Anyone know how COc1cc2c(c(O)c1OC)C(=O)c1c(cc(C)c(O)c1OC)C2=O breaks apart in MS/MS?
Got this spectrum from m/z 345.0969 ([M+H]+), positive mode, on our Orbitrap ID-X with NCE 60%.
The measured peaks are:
strong (>30%): 226.062 238.062 [C15H10O3+] 254.057 [C15H10O4+] 269.044 [C15H9O5+]
medium (5-30%): 198.067 210.067 213.054 228.043 241.050 253.049 [C15H9O4+] 256.073 [C15H12O4+] 282.052 [C16H10O5+] 284.067 [C16H12O5+] 287.056 [C15H11O6+] 315.051
